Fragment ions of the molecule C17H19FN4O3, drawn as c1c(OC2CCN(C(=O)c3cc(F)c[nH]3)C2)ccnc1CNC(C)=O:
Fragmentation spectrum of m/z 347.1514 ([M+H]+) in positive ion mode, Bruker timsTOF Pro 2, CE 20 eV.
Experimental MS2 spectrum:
Peak: 70.0652, Intensity: 98
Peak: 125.0714, Intensity: 98
Peak: 149.0715, Intensity: 107
Peak: 167.0820, Intensity: 990
Peak: 181.0774, Intensity: 211
Peak: 236.1394, Intensity: 693
Peak: 347.1519, Intensity: 1000
CCS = 187.1
